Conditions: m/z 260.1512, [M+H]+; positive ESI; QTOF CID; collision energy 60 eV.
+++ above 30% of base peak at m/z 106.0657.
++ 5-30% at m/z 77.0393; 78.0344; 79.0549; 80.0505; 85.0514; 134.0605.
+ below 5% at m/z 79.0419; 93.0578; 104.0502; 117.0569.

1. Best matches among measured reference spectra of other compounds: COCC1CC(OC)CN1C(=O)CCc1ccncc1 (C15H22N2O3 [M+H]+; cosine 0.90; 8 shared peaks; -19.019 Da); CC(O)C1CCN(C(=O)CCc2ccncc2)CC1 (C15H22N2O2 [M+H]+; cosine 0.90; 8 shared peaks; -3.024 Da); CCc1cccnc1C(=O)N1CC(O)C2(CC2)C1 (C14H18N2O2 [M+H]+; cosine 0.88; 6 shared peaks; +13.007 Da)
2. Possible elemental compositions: C13H17N5O (+2.4 ppm), C11H22N3O2P (-4.0 ppm), C12H22ClN3O (-4.7 ppm), C8H17F4N5 (+7.4 ppm), C12H21NO5 (+7.5 ppm); 8 CHNOPSFCl formulas within 10 ppm
3. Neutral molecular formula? C13H17N5O
4. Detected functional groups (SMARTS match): amide, pyridine
5. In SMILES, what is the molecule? CC(C)n1ncnc1NC(=O)CCc1ccncc1
